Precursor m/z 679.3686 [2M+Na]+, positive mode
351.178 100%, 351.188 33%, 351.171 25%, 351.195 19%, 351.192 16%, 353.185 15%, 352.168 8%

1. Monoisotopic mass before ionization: 328.1899
2. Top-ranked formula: C18H24N4O2
3. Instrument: Bruker timsTOF Pro 2
4. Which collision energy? 40 eV
5. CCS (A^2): 254.8
